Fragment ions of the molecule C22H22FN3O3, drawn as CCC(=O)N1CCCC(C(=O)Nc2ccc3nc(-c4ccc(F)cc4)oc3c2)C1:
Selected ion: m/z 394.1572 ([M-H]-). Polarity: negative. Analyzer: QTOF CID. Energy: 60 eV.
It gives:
| mass | Height |
| --- | --- |
| 98.0598 | 6 |
| 226.0550 | 36 |
| 227.0620 | 100 |
| 338.1318 | 3 |
Ion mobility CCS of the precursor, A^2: 214.6
